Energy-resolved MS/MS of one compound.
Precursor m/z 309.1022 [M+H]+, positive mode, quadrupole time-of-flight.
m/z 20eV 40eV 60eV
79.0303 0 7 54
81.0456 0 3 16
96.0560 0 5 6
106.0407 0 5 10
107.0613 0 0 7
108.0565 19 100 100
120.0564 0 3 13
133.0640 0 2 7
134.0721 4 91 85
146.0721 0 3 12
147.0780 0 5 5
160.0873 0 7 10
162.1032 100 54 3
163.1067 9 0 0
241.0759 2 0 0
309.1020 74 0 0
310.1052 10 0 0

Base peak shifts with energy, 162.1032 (C9H12N3+) first, then 108.0565 (C5H6N3+) at the top of the ramp.
1. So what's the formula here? C13H16N4O3S
2. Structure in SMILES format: c1ccnc(N2CCC(NS(=O)(=O)c3ccco3)CC2)n1
